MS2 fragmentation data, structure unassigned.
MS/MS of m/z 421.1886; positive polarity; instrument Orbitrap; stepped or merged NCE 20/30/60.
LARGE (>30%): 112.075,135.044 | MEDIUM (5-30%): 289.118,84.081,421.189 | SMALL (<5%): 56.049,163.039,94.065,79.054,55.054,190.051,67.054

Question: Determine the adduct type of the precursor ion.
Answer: [M+H]+
Question: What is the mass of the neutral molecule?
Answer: 420.1798
Question: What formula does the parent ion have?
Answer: C23H25N4O4+
Question: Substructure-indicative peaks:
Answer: 135.044 = methylenedioxybenzyl or methoxybenzoyl; 84.081 = tetrahydropyridinium (piperidine type)
Question: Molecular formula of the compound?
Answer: C23H24N4O4
Question: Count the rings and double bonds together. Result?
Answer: 14
Question: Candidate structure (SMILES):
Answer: Cc1ccccc1-c1noc(N2CCC(C(=O)NCc3ccc4c(c3)OCO4)CC2)n1
Question: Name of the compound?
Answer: N-[(2H-1,3-BENZODIOXOL-5-YL)METHYL]-1-[3-(2-METHYLPHENYL)-1,2,4-OXADIAZOL-5-YL]PIPERIDINE-4-CARBOXAMIDE
